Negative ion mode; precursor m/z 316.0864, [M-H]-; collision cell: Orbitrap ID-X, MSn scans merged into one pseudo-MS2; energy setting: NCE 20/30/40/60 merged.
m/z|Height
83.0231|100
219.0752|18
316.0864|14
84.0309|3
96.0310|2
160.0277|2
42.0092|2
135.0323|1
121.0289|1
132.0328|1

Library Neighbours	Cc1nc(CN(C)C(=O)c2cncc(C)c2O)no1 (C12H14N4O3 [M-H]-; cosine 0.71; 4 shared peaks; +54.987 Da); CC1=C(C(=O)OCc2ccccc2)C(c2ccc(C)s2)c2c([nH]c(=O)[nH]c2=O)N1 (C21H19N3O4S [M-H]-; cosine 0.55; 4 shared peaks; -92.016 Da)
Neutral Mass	317.0946
Formula	C14H15N5O2S
Groups	methoxy; benzene ring; thiophene
Smiles	COc1cc(CNc2nn[nH]n2)ccc1OCc1cccs1
Name	N-[[3-methoxy-4-(thiophen-2-ylmethoxy)phenyl]methyl]-2H-tetrazol-5-amine
